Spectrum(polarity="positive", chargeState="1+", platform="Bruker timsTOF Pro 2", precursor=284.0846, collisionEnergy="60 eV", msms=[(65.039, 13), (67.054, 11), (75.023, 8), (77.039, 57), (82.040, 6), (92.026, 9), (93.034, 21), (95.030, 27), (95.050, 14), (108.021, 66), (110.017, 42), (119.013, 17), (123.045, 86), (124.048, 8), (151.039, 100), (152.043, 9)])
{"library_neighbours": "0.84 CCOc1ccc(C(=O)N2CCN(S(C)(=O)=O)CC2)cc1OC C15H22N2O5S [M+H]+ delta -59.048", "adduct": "[M+H]+", "formula": "C12H11F2N3O3", "smiles": "FC(F)Oc1ccc(C(=O)Nc2cn[nH]c2)cc1OC"}
